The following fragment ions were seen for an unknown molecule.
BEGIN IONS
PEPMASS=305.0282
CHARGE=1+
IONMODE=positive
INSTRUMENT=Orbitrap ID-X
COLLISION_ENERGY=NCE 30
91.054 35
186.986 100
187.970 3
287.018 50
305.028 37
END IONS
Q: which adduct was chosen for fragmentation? [M+H]+. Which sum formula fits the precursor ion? C14H14BrN2O+. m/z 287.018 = C14H12BrN2+. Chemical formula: C14H13BrN2O. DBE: 9. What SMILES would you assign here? c1(Br)ccc(NC(=O)Cc2ccccc2)nc1C.
